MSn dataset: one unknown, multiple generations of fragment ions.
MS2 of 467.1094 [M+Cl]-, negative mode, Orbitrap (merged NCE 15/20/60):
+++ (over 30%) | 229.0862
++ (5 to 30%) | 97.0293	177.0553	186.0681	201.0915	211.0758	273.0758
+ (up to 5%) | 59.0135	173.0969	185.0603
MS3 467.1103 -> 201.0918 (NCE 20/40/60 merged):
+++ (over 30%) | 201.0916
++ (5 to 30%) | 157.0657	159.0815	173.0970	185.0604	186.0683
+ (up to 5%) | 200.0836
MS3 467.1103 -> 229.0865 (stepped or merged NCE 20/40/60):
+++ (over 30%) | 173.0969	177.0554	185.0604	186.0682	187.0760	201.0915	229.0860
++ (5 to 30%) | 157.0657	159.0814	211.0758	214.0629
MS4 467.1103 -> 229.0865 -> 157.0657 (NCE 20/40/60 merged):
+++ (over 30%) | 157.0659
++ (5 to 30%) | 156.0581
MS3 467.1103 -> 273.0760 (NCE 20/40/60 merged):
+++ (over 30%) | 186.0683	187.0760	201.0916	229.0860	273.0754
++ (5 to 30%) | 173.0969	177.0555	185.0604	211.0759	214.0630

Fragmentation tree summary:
C22H24ClO9- -(C9H11ClO7)-> C13H13O2-
C22H24ClO9- -(C8H11ClO6)-> C14H13O3- -(C3H4O2)-> C11H9O-
C22H24ClO9- -(C7H11ClO4)-> C15H13O5-
{"formula": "C22H24O9", "class": "Terpene lactones", "smiles": "C=C1C(=O)OC2C1C(OC(=O)C(=CC)COC(C)=O)C(O)C(C)=C1C(=O)C3OC3(C)C12", "reported_from": "Lasiolaena santosii"}
